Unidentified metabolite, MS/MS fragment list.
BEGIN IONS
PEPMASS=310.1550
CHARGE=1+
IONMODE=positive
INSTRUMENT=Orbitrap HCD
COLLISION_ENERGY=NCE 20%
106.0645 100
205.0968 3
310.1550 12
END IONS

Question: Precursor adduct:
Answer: [M+H]+
Question: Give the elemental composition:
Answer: C18H19N3O2
Question: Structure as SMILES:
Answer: Cn1ccc2c(OCC(=O)NCCc3ccncc3)cccc21
Question: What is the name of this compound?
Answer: EiM08-38373
